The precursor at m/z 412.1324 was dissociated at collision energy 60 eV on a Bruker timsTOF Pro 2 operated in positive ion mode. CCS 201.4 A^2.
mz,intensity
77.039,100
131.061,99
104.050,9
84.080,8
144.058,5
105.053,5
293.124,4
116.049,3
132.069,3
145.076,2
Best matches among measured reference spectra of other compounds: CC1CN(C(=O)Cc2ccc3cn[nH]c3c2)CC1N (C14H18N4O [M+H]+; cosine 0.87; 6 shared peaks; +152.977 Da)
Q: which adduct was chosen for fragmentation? [M+Na]+
Neutral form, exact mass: 389.1423
Candidate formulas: C10H28N7O3PS2 (-0.2 ppm), C20H19N7S (+2.4 ppm), C10H25FN7O4PS (+5.5 ppm); 110 CHNOPSFCl formulas within 10 ppm
Which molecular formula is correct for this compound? C20H19N7S
What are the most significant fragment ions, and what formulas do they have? 77.039 C6H5+
Structure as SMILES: c1ccccc1-n1nnnc1CSc1nnc(-c2ccccc2C)n1CC=C
